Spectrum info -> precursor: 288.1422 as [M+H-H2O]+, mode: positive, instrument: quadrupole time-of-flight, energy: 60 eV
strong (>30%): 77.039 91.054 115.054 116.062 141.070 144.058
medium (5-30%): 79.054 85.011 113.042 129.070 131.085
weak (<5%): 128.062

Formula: C17H23NO2S
Groups: amide, alcohol, thioether, benzene ring
Smiles: Cc1ccccc1C1CC1C(=O)NCC1(O)CCSCC1
